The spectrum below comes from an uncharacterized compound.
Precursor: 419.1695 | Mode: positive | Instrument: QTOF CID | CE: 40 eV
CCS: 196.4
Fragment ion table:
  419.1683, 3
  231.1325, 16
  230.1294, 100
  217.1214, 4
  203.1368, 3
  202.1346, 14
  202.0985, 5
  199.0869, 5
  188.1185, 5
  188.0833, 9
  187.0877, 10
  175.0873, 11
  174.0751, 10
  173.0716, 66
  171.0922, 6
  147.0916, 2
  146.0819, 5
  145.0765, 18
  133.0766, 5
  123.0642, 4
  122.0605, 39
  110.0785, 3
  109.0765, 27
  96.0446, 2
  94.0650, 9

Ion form [M+H]+; neutral M computed as 419.1695 - 1.0073 = 418.1622.
formula_candidates=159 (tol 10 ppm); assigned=C21H21F3N4O2; error=+1.3 ppm; rdbe=12
The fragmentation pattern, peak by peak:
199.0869 C12H11N2O+, loss of C9H11F3N2O
188.1185 C11H14N3+, loss of C10H8F3NO2
171.0922 C11H11N2+, loss of C10H11F3N2O2
145.0765 C9H9N2+, loss of C12H13F3N2O2
133.0766 C8H9N2+, loss of C13H13F3N2O2
122.0605 C7H8NO+, loss of C14H14F3N3O
94.0650 C6H8N+, loss of C15H14F3N3O2
Annotated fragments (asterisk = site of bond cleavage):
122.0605 *C(=O)Nc1ccccc1*
94.0650 *Nc1ccccc1*
So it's CCN(CC(=O)Nc1ccccc1C(F)(F)F)Cc1cc(=O)n2cc(C)ccc2n1, which fits C21H21F3N4O2.
